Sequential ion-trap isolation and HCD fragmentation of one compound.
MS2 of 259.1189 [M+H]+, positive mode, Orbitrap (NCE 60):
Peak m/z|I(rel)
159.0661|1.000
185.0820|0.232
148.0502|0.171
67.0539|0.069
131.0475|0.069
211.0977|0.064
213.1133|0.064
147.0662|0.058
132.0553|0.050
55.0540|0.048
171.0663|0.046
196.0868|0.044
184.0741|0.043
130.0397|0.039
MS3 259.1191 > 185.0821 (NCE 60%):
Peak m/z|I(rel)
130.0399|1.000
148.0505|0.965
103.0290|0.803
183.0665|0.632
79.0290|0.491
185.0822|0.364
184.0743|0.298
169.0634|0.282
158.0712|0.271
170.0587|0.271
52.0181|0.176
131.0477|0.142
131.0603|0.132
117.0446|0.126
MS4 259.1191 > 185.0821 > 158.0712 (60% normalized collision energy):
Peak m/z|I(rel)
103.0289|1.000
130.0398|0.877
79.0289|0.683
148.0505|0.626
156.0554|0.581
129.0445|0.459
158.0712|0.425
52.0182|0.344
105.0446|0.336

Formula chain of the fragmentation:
C13H15N4O2+ -(C3H6O2)-> C10H9N4+ -(CHN)-> C9H8N3+
1. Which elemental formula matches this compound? C13H14N4O2
2. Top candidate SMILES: O=C(O)C1CCN(c2ccc3nccnc3n2)CC1
